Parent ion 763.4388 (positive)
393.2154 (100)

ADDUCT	[2M+Na]+
FORMULA	C22H30N2O3
INSTRUMENT	Bruker timsTOF Pro 2
COLLISION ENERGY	20/40/60 eV combined
CCS	280.4
